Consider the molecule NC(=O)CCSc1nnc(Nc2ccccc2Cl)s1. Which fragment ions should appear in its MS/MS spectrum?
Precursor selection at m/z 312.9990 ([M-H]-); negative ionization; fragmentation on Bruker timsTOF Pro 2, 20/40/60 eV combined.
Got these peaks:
strong (>30%): 151.0070 174.0136 [C8H4N3S-] 241.9621 [C8H5ClN3S2-] 313.0001 [C11H10ClN4OS2-]
medium (5-30%): 89.9488 115.0305 205.9854 [C8H4N3S2-]
weak (<5%): 182.9782
